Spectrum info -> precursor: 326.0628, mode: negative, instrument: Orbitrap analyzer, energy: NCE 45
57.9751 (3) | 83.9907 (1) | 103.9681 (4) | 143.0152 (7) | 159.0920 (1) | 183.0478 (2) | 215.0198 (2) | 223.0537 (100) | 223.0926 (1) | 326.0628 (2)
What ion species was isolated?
[M-H]-
Formula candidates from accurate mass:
C8H17F4N3O2S2 (+0.7 ppm), C8H17F3NO7P (+1.8 ppm), C13H17N3O3S2 (-3.2 ppm), C13H9N7O4 (-4.7 ppm); 39 CHNOPSFCl formulas within 5 ppm
Suggest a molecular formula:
C13H17N3O3S2
What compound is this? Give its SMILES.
COCc1nnc(NS(=O)(=O)c2c(C)cc(C)cc2C)s1
